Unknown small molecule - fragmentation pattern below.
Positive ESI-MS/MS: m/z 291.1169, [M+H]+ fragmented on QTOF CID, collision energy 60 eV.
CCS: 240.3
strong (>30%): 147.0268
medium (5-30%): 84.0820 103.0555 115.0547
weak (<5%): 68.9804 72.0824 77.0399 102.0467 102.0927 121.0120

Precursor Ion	C15H19N2O2S+
Fragments	147.0268 C9H7S+; 84.0820 C5H10N+; 77.0399 C6H5+
Diagnostic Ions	77.0399 = phenyl
Formula	C15H18N2O2S
Smiles	O=C(NCc1cc2ccccc2s1)NC1(CCO)CC1
